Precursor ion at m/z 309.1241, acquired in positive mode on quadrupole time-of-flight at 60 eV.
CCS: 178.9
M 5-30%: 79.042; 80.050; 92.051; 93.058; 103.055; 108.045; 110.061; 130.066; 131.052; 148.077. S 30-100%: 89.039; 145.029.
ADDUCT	[M+H]+
PRECURSOR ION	C18H17N2O3+
FRAGMENTS	148.077 C9H10NO+; 145.029 C9H5O2+; 89.039 C7H5+
FORMULA	C18H16N2O3
NAME	N-[(2R,3S)-2-(pyridin-3-yl)oxolan-3-yl]-1-benzofuran-2-carboxamide
SMILES	c1ncccc1C1OCCC1NC(=O)c1cc2ccccc2o1
